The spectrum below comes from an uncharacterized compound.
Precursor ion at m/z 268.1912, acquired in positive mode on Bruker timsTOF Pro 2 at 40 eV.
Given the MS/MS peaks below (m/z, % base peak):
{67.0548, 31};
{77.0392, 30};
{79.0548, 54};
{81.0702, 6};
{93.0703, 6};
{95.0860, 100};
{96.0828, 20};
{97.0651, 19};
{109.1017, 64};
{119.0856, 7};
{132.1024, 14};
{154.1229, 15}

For [M+H]+ the neutral molecule weighs 268.1912 - 1.0073 = 267.1839.
Within 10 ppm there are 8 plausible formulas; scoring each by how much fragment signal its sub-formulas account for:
C15H25NO3 +1.8 ppm, 95%
C9H26N5O2P +5.7 ppm, 12%
C13H22FN5 -7.5 ppm, 81%
C8H22FN7O2 +7.6 ppm, 6%
Fragment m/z 132.1024 (C6H14NO2+) is derivable from C15H25NO3 only; C13H22FN5 lacks the atoms for it.
The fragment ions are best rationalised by C15H25NO3 (delta +1.8 ppm, RDBE 4).
Here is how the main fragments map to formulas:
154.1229 C9H16NO+, loss of C6H10O2
132.1024 C6H14NO2+, loss of C9H12O
109.1017 C8H13+, loss of C7H13NO3
97.0651 C6H9O+, loss of C9H17NO2
96.0828 C6H10N+, loss of C9H16O3
95.0860 C7H11+, loss of C8H15NO3
79.0548 C6H7+, loss of C9H19NO3
77.0392 C6H5+, loss of C9H21NO3
67.0548 C5H7+, loss of C10H19NO3
Likely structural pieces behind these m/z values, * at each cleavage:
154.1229 *NC(=O)CC1CC2CCC1C2
132.1024 *NC1CC(CO)(CO)C1
109.1017 *CC1CC2CCC1C2
95.0860 *C1CC2CCC1C2
Matched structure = 2-{bicyclo[2.2.1]heptan-2-yl}-N-[3,3-bis(hydroxymethyl)cyclobutyl]acetamide, C15H25NO3, O=C(CC1CC2CCC1C2)NC1CC(CO)(CO)C1
